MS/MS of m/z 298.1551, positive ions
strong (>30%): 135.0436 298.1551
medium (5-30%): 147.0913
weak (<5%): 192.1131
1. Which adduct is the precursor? [M+H]+
2. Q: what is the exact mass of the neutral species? 297.1477
3. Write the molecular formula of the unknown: C17H19N3O2
4. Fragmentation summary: 147.0913 C9H11N2+, 135.0436 C8H7O2+
5. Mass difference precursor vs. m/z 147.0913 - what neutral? C8H9NO2
6. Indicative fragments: 135.0436 = methylenedioxybenzyl or methoxybenzoyl
7. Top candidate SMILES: COc1ccccc1C(=O)NC1CCN(c2ccccn2)C1
8. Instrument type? Orbitrap ID-X
9. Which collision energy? NCE 20
